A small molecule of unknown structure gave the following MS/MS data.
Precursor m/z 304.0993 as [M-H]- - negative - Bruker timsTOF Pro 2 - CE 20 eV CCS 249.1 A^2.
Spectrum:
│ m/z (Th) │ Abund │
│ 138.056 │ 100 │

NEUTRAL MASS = 305.1063
PRECURSOR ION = C16H15FNO4-
FRAGMENTS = 138.056 C7H8NO2-
FORMULA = C16H16FNO4
RDBE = 9
GROUPS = carboxylic acid, amide, benzene ring, furan, aryl fluoride
SMILES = CCc1occc1C(=O)NCC(C(=O)O)c1ccc(F)cc1
